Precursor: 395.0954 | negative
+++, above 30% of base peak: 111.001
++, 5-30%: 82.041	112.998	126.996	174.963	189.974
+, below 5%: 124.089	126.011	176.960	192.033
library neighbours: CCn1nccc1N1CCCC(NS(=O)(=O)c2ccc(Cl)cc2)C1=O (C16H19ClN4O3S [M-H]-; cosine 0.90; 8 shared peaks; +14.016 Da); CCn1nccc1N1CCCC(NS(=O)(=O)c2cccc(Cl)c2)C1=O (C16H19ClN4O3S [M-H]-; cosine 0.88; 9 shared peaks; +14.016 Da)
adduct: [M-H]-
neutral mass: 396.1023
formula: C17H21ClN4O3S
fragments: 189.974 C6H5ClNO2S-; 174.963 C6H4ClO2S-; 111.001 C6H4Cl-; 82.041 C3H4N3-
rdbe: 9
smiles: CC(C)n1nccc1NC(=O)C1CCCN1S(=O)(=O)c1ccc(Cl)cc1
instrument: Bruker timsTOF Pro 2
collision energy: 60 eV
ccs: 184.5
